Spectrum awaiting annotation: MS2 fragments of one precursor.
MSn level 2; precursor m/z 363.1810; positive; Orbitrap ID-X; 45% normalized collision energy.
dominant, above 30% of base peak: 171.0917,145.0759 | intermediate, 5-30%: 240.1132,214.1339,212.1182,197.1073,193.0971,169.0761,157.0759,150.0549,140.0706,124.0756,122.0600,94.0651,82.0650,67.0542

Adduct [M+H]+ -> M = 363.1810 - 1.0073 = 362.1737 Da
Candidates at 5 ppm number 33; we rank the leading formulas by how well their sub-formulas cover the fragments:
C21H22N4O2 -1.5 ppm, 100%
C18H23FN4O3 -4.7 ppm, 100%
C12H24FN8O2P -1.8 ppm, 98%
C14H19FN10O +2.7 ppm, 87%
Candidate C21H22N4O2 preferred (-1.5 ppm, RDBE 13); candidates such as C18H23FN4O3 achieve the same coverage only with more heteroatom kinds.
Reading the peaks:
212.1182 C13H14N3+, loss of C8H9NO2
197.1073 C13H13N2+, loss of C8H10N2O2
193.0971 C10H13N2O2+, loss of C11H10N2
171.0917 C11H11N2+, loss of C10H12N2O2
145.0759 C9H9N2+, loss of C12H14N2O2
122.0600 C7H8NO+, loss of C14H15N3O
94.0651 C6H8N+, loss of C15H15N3O2
With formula C21H22N4O2, the structure that explains the spectrum is O=C(c1onc2c1CCCC2)N1CCN(c2ccc3ccccc3n2)CC1.
